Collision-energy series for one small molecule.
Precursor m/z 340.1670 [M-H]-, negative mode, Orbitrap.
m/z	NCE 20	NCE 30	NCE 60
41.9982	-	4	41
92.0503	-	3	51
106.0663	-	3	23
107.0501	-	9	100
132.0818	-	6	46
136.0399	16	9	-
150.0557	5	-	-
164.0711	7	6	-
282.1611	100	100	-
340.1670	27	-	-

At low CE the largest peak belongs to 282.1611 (C17H20N3O-); by high CE, 107.0501 (C7H7O-) is largest.
{"formula": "C19H23N3O3", "smiles": "Cc1cccc(OCC(=O)NCCCNC(=O)c2ccc(C)nc2)c1"}
